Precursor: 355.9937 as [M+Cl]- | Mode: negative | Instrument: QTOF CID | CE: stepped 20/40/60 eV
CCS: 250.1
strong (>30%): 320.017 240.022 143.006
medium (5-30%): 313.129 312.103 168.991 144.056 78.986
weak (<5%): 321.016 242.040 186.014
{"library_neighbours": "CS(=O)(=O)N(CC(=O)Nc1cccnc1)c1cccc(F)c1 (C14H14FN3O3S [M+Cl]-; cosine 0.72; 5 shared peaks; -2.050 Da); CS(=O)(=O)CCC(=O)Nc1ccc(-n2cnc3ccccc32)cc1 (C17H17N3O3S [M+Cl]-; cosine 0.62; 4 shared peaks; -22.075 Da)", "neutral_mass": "321.0238", "formula": "C12H13ClFNO4S", "smiles": "O=C(Cc1ccc(Cl)c(F)c1)NC1CS(=O)(=O)CC1O", "name": "2-(4-chloro-3-fluorophenyl)-N-[(3S,4S)-4-hydroxy-1,1-dioxo-1lambda6-thiolan-3-yl]acetamide"}
